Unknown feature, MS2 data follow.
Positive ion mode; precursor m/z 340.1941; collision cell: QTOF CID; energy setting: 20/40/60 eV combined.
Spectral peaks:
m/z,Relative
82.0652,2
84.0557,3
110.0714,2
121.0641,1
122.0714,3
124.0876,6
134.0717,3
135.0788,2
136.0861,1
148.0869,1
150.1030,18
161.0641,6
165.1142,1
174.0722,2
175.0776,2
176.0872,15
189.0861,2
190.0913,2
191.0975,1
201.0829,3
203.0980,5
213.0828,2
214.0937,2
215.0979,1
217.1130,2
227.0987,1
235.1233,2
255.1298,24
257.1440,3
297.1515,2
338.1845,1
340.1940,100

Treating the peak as [M+H]+ leaves a neutral of 340.1941 - 1.0073 = 339.1868 Da.
Only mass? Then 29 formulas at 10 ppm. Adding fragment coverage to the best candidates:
C16H23F2N5O -0.7 ppm, 64%
C19H22FN5 +2.7 ppm, 90%
C12H30N5O2PS +3.1 ppm, 71%
C16H26FN5S -7.3 ppm, 63%
The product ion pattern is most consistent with C19H22FN5 (mass error +2.7 ppm, RDBE 11).
Fragment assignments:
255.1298 C16H16FN2+, loss of C3H7N3
203.0980 C12H12FN2+, loss of C7H11N3
176.0872 C11H11FN+, loss of C8H12N4
161.0641 C10H8FN+, loss of C9H15N4
150.1030 C8H12N3+, loss of C11H11FN2
134.0717 C7H8N3+, loss of C12H15FN2
124.0876 C6H10N3+, loss of C13H13FN2
With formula C19H22FN5, the structure that explains the spectrum is Cc1nc2ccc(F)cc2c(N2CCC(c3nncn3C)CC2)c1C.
